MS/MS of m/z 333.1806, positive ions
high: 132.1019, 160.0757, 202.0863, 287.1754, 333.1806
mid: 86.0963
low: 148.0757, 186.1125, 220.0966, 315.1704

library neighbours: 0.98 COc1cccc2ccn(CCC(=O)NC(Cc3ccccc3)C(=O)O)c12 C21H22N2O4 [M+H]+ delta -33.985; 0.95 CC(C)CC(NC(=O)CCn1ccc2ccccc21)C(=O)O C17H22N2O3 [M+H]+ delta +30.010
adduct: [M+H]+
formula: C18H24N2O4
fragments: 287.1754 C17H23N2O2+, 202.0863 C12H12NO2+, 160.0757 C10H10NO+, 148.0757 C9H10NO+, 132.1019 C6H14NO2+, 86.0963 C5H12N+
class: Amino acids, peptides, and analogues
groups: carboxylic acid, amide, methoxy, benzene ring, indole
smiles: COc1cccc2ccn(CCC(=O)NC(CC(C)C)C(=O)O)c12
name: (2S)-2-))3-(7-Methoxy-1H-indol-1-YL)propanoyl(amino-4-methylpentanoic acid
instrument: Orbitrap ID-X
collision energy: NCE 20%
